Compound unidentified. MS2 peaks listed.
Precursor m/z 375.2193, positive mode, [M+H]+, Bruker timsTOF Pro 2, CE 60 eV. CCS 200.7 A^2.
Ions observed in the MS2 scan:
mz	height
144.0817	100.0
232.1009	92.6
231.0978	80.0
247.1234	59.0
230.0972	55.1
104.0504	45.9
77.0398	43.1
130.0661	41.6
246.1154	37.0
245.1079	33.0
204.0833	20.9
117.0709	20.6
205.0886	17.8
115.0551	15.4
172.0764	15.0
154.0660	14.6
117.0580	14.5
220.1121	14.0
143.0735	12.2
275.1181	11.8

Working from [M+H]+: M = 375.2193 - 1.0073 = 374.2120 Da.
We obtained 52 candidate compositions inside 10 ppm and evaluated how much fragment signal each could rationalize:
C20H27FN4O2 +0.6 ppm, 61%
C21H31N2O2P -0.8 ppm, 49%
C23H26N4O +3.6 ppm, 86%
C13H24F2N10O +4.7 ppm, 75%
C15H30N6O3S +5.4 ppm, 60%
Looks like C23H26N4O is the answer: fragments fit, +3.6 ppm, RDBE 13.
Formulas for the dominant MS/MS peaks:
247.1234 C17H15N2+, loss of C6H12N2O
246.1154 C17H14N2+, loss of C6H13N2O
245.1079 C17H13N2+, loss of C6H14N2O
232.1009 C16H12N2+, loss of C7H15N2O
230.0972 C17H12N+, loss of C6H15N3O
154.0660 C11H8N+, loss of C12H19N3O
77.0398 C6H5+, loss of C17H22N4O; phenyl
Annotated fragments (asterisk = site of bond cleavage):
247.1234 *c1cn(-c2ccccc2)nc1-c1ccc(C)cc1C
246.1154 *c1cn(-c2ccccc2)nc1-c1ccc(C)cc1C
245.1079 *c1cn(-c2ccccc2)nc1-c1ccc(C)cc1C
77.0398 *c1ccccc1
Final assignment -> 3-(2,4-dimethylphenyl)-N-methyl-1-phenyl-N-(pyrrolidin-3-yl)-1H-pyrazole-4-carboxamide, C23H26N4O, Cc1ccc(-c2nn(-c3ccccc3)cc2C(=O)N(C)C2CCNC2)c(C)c1
